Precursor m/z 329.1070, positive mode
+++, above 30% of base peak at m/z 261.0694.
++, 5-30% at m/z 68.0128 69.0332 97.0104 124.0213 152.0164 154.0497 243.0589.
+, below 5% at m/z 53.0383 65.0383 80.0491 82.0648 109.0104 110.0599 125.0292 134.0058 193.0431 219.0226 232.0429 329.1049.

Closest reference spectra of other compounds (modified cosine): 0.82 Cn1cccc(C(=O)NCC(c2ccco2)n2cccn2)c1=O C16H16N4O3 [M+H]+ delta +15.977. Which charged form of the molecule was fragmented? [M+H]+. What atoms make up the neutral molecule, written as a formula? C16H16N4O2S. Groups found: amide, thiophene, pyrazole. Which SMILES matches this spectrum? O=C(NCC(c1cccs1)n1cccn1)c1cc(C2CC2)on1. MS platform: Orbitrap ID-X. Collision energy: NCE 15/20/60 merged.
